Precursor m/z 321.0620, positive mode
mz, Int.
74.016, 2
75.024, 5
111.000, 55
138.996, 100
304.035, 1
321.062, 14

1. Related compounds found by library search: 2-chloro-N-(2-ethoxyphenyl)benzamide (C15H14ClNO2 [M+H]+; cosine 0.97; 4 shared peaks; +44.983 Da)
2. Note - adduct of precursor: [M+H]+
3. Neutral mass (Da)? 320.0539
4. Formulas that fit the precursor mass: C10H13ClF4N2O3 (-1.1 ppm), C13H12ClF3N2O2 (+2.4 ppm), C10H14Cl2N6O2 (-2.5 ppm), C15H11F2N2O2P (+6.6 ppm); 85 CHNOPSFCl formulas within 10 ppm
5. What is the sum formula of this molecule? C13H12ClF3N2O2
6. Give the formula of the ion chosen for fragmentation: C13H13ClF3N2O2+
7. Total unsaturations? 7
8. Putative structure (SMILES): NC(=O)C1CN(C(=O)c2cccc(Cl)c2)CC1C(F)(F)F
9. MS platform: Bruker timsTOF Pro 2
10. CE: 20/40/60 eV combined
11. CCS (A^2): 165.1
